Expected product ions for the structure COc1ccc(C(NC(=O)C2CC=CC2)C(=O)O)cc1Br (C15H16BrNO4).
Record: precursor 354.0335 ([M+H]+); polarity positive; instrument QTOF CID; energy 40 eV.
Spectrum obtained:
strong (>30%): 108.057 [C7H8O+] 149.024 [C8H5O3+] 164.047 [C9H8O3+]
medium (5-30%): 67.055 [C5H7+] 136.052 [C8H8O2+] 213.986 [C8H9BrNO+] 214.971 [C8H8BrO2+] 242.965 [C9H8BrO3+]
weak (<5%): 78.047 [C6H6+] 171.952 [C6H5BrO+] 186.975 [C7H8BrO+]
Ion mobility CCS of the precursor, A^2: 249.1
